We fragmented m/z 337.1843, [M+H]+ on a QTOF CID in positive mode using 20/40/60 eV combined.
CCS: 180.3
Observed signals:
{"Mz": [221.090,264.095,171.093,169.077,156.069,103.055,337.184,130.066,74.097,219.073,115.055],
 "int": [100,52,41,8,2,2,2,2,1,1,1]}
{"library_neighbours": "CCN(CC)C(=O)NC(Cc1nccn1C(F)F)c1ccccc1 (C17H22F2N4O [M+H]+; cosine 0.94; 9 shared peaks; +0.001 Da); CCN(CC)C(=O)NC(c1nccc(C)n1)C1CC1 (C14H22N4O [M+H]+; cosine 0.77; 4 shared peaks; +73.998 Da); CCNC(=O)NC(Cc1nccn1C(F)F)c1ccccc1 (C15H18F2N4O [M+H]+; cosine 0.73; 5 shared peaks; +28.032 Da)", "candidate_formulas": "C12H20N10O2 (-0.1 ppm), C17H22F2N4O (+2.5 ppm), C17H25FN4S (-4.1 ppm), C18H31Cl2F (-4.9 ppm); 30 CHNOPSFCl formulas within 10 ppm", "formula": "C17H22F2N4O", "fragments": "264.095 C13H12F2N3O+, 221.090 C12H11F2N2+", "smiles": "C(c1nccn1C(F)F)C(NC(=O)N(C)C(C)C)c1ccccc1"}
